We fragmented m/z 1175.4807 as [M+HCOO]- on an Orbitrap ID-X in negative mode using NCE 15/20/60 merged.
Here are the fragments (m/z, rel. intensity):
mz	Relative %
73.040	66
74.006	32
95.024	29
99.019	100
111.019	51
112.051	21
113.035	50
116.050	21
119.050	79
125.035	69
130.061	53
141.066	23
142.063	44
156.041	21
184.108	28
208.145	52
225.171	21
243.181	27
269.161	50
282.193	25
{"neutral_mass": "1130.4830", "formula": "C57H70N12O9S2", "class": "Amino acids, peptides, and analogues", "groups": "amide; lactam; phenol; primary amine; benzene ring; indole", "name": "Vapreotide", "smiles": "CC(C)C1NC(=O)C(CCCCN)NC(=O)C(Cc2c[nH]c3ccccc23)NC(=O)C(Cc2ccc(O)cc2)NC(=O)C(NC(=O)C(N)Cc2ccccc2)CSSCC(C(=O)NC(Cc2c[nH]c3ccccc23)C(N)=O)NC1=O"}
